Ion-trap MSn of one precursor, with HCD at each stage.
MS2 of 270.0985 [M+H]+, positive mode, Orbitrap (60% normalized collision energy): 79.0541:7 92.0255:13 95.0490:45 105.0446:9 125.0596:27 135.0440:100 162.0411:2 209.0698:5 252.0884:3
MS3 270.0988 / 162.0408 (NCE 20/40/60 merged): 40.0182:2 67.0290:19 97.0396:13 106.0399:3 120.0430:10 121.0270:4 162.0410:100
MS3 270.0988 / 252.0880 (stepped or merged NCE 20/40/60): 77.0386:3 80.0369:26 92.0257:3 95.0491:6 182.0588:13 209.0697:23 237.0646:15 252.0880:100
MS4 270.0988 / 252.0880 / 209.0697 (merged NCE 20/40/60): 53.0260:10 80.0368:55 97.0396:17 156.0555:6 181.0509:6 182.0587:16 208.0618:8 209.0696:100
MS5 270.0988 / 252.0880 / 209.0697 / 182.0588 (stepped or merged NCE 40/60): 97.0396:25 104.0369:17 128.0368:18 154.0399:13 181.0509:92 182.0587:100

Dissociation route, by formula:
C13H12N5O2+, minus C7H8O gives C6H4N5O+
C13H12N5O2+, minus H2O gives C13H10N5O+, minus C2H3O gives C11H7N5+, minus CHN gives C10H6N4+
Neutral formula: C13H11N5O2. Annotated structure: c1(OC)ccc(C(=O)Nc2nc3ncccn3n2)cc1.
